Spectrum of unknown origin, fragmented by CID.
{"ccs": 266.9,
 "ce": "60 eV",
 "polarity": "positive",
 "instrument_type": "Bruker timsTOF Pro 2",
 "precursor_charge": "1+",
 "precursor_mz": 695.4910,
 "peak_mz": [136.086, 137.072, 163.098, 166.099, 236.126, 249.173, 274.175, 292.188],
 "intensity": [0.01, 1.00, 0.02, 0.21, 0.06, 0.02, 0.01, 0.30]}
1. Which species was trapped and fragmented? [2M+H]+
2. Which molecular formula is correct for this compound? C17H29N7O
3. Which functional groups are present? amide, pyrazole
4. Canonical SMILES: CCCCn1nnnc1CNC(=O)c1cc(C(C)C)n(C(C)(C)C)n1
